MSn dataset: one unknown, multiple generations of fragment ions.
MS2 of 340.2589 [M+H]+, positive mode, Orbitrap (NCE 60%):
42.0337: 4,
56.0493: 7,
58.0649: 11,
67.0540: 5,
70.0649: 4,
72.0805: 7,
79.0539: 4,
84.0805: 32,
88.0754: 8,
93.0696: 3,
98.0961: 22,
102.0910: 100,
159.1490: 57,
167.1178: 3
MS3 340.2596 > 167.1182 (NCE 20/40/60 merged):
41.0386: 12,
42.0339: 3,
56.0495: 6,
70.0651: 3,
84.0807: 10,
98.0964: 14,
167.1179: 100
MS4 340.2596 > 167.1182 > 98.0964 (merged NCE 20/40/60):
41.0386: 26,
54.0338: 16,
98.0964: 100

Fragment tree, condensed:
C18H34N3O3+ -(C9H19NO2)-> C9H15N2O+ -(C3H3NO)-> C6H12N+
{"formula": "C18H33N3O3", "smiles": "CC1CN(C(=O)NCC2CCOC3(CCC3)C2)CC(C)N1CCO"}
